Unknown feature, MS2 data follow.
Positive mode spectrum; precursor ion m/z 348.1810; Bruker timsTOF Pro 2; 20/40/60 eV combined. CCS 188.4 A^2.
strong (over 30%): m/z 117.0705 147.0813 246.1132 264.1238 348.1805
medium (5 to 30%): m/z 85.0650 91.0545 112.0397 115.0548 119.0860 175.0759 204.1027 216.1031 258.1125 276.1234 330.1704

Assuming [M+H]+, subtracting the adduct gives 348.1810 - 1.0073 = 347.1737 Da for the neutral.
10 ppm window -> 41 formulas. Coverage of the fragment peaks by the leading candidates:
C12H25N7O3S -0.7 ppm, 86%
C19H25NO5 +1.3 ppm, 100%
C15H21N7O3 +9.0 ppm, 86%
Fragment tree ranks C19H25NO5 first (+1.3 ppm, RDBE 8).
Fragment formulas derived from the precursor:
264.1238 C14H18NO4+, loss of C5H8O
246.1132 C14H16NO3+, loss of C5H10O2
204.1027 C12H14NO2+, loss of C7H12O3
147.0813 C10H11O+, loss of C9H15NO4
117.0705 C9H9+, loss of C10H17NO5
Bond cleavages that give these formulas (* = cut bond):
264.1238 *N(CCC(=O)O)C(=O)COc1ccc2c(c1)CCC2
246.1132 *C(=O)CCN(*)C(=O)COc1ccc2c(c1)CCC2
204.1027 *CN(*)C(=O)COc1ccc2c(c1)CCC2
147.0813 *COc1ccc2c(c1)CCC2
Candidate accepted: O=C(O)CCN(C(=O)COc1ccc2c(c1)CCC2)C1CCOCC1, C19H25NO5.
